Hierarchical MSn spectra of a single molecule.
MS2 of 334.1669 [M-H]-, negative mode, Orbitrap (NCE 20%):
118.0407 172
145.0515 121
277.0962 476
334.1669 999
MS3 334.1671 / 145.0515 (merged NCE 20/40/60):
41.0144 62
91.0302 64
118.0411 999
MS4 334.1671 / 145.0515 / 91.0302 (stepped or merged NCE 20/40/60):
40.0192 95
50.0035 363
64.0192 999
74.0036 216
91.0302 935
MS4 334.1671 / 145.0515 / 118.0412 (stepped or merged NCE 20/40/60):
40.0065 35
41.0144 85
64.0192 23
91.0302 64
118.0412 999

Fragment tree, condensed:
C19H20N5O-, minus C12H15NO gives C7H5N4-, minus C2H2N2 gives C5H3N2-
C19H20N5O-, minus C12H15NO gives C7H5N4-, minus CHN gives C6H4N3-
- Identify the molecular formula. C19H21N5O
- What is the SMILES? CC(C)(C)C(NC(=O)c1ccnc(-n2cncn2)c1)c1ccccc1
